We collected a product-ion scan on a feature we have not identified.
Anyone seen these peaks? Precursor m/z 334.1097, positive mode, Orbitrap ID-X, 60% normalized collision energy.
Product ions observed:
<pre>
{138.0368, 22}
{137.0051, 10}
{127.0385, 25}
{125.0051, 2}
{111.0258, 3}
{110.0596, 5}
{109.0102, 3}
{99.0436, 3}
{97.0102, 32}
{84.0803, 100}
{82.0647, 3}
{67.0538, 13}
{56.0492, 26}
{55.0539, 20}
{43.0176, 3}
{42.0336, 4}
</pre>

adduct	[M+H]+
formula	C17H19NO4S
groups	amide; piperidine; thiophene
smiles	Cc1cc(OC2CCN(C(=O)Cc3ccsc3)CC2)cc(=O)o1
